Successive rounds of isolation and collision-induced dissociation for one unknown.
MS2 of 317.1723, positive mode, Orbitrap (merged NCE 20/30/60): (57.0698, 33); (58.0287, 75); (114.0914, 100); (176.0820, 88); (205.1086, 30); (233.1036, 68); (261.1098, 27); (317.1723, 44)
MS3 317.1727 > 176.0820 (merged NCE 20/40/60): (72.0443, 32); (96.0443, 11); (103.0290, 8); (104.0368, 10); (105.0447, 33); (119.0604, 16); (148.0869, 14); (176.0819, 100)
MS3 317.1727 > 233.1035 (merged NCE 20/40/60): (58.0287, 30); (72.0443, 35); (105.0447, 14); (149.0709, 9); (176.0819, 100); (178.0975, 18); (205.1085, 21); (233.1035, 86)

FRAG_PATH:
C15H21N6O2+ -(C6H11N3O)-> C9H10N3O+
1. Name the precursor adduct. [M+H]+
2. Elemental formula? C15H20N6O2
3. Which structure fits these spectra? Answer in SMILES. CN(C)C(=O)c1ccnc(NC(=O)c2cn(C(C)(C)C)nn2)c1
